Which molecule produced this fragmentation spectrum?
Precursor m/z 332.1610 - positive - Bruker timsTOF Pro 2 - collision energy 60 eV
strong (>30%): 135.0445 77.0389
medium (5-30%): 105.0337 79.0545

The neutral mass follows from [M+H]+ as 332.1610 - 1.0073 = 331.1537 Da.
Against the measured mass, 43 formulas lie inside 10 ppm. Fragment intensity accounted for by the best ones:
C10H21N9O2S -0.5 ppm, 100%
C17H21N3O4 +1.6 ppm, 100%
C14H22FN3O5 -1.9 ppm, 100%
C15H26NO5P -3.4 ppm, 100%
C17H22ClN5 -8.0 ppm, 100%
Explained-intensity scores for C17H21N3O4 and C17H22ClN5 are indistinguishable; the molecular formula is C17H21N3O4 (+1.6 ppm, RDBE 9).
My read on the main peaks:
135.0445 C8H7O2+, loss of C9H15N3O2; methylenedioxybenzyl or methoxybenzoyl
105.0337 C7H5O+, loss of C10H17N3O3
79.0545 C6H7+, loss of C11H15N3O4
77.0389 C6H5+, loss of C11H17N3O4; phenyl
Structural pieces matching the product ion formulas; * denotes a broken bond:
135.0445 *Cc1ccc2c(c1)OCO2
Correct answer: CCCc1noc(CCCC(=O)NCc2ccc3c(c2)OCO3)n1 with formula C17H21N3O4
